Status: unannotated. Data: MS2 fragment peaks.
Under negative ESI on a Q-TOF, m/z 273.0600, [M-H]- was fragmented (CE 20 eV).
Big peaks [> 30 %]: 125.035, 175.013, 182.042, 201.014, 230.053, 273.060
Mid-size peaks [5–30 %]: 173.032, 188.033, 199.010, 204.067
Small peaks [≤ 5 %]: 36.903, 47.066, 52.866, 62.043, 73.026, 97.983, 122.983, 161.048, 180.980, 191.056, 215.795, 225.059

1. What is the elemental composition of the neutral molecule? C10H9F3N4O2
2. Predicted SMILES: CN1C(=O)CN(c2ccc(C(F)(F)F)nn2)CC1=O
3. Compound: 1-methyl-4-[6-(trifluoromethyl)pyridazin-3-yl]piperazine-2,6-dione
